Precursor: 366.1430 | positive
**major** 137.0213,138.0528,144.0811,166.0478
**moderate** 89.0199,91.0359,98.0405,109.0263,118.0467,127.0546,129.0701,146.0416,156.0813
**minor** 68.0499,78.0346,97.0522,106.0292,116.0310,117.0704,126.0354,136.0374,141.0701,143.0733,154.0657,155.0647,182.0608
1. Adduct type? [M+H]+
2. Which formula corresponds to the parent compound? C18H18F3N3O2
3. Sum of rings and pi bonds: 10
4. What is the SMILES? c1ccc2ccccc2c1NC(=O)CNC(=O)C1CNCC1C(F)(F)F
5. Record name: rac-N-(naphthalen-1-yl)-2-{[(3R,4R)-4-(trifluoromethyl)pyrrolidin-3-yl]formamido}acetamide
6. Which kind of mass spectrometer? Bruker timsTOF Pro 2
7. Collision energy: 60 eV
8. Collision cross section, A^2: 185.6
